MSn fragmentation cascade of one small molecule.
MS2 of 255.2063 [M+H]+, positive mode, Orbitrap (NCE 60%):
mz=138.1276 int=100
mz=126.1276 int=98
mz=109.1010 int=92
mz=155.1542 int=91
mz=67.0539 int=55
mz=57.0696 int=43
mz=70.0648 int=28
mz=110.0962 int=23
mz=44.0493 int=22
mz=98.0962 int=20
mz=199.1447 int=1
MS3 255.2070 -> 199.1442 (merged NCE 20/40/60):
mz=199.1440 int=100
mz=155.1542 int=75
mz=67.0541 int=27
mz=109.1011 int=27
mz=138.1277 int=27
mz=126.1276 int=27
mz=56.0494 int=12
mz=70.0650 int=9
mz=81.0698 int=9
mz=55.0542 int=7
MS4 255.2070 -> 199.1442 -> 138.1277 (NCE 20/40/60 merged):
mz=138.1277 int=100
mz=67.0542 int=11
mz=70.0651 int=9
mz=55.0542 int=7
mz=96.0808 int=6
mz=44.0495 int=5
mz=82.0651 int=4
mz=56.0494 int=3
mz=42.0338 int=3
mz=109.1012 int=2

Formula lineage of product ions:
C14H27N2O2+ -(C4H8)-> C10H19N2O2+ -(CH3NO2)-> C9H16N+
1. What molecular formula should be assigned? C14H26N2O2
2. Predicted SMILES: CC(C)(C)OC(=O)N1CCCC2(CCNCC2)C1
